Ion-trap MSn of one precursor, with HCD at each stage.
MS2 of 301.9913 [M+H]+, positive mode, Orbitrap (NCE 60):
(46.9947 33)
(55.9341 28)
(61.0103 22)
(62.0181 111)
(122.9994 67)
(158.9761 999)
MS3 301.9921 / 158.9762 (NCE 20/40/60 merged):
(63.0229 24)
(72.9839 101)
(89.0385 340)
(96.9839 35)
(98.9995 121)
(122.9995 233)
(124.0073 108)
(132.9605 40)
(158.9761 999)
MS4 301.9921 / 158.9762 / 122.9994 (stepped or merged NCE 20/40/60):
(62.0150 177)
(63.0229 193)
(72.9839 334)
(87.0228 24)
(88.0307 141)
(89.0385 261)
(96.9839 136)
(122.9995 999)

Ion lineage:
C11H10Cl2N3OS+, minus C4H5N3OS gives C7H5Cl2+, minus ClH gives C7H4Cl+
Formula: C11H9Cl2N3OS
Smiles: Cc1n[nH]c(SCc2ccc(Cl)cc2Cl)nc1=O
